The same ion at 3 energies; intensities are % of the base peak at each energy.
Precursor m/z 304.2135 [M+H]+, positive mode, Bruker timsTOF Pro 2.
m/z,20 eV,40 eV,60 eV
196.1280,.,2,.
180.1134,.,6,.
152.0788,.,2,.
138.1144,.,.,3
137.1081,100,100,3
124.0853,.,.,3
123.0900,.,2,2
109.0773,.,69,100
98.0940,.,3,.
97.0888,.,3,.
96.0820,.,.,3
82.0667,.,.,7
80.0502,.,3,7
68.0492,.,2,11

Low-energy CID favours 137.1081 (C8H13N2+), whereas high-energy CID favours 109.0773 (C6H9N2+).
Note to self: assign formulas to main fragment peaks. 137.1081 C8H13N2+; 109.0773 C6H9N2+. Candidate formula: C16H25N5O. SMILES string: CCn1nc(C)c(CNc2nnc(C3CCCCC3)o2)c1C.
